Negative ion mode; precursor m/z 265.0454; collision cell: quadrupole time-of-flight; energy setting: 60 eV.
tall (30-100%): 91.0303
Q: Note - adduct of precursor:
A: [M-H]-
Q: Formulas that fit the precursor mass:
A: C12H11FN2O2S (+0.6 ppm), C6H14Cl2F2N4O (+5.3 ppm), C9H10ClF3N4 (-7.3 ppm); 37 CHNOPSFCl formulas within 10 ppm
Q: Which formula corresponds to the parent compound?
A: C12H11FN2O2S
Q: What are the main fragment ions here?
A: 91.0303 C5H3N2-
Q: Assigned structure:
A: O=S(=O)(Cc1ccc(F)cc1)Nc1cccnc1
